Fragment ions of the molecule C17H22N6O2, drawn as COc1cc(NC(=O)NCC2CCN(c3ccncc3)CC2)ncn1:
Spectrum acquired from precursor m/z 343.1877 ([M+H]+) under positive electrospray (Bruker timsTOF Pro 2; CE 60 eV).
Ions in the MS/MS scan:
mz	107.062	108.069	120.070	133.077	147.093	161.108	175.124	218.130
Height	0.22	0.19	0.15	0.14	0.09	0.18	0.10	1.00
Collision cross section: 190.1
